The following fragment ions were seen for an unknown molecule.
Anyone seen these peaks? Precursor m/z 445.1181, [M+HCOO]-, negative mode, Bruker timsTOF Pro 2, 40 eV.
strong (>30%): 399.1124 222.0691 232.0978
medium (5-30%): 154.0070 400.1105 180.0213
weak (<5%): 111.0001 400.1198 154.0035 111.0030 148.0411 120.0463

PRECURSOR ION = C22H22ClN2O6-
FRAGMENTS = 400.1198 C21H21ClN2O4-; 399.1124 C21H20ClN2O4-; 232.0978 C13H14NO3-; 222.0691 C12H13ClNO-; 180.0213 C9H7ClNO-; 154.0070 C7H5ClNO-; 111.0001 C6H4Cl-
NEUTRAL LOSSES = CH2O2 (formic acid from the adduct) to 399.1124
FORMULA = C21H21ClN2O4
RDBE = 12
GROUPS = amide, benzene ring, piperidine, aryl chloride
SMILES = O=C(NCc1ccc2c(c1)OCO2)C1CCCN(C(=O)c2ccc(Cl)cc2)C1
NAME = N-[(1,3-dioxaindan-5-yl)methyl]-1-(4-chlorobenzoyl)piperidine-3-carboxamide
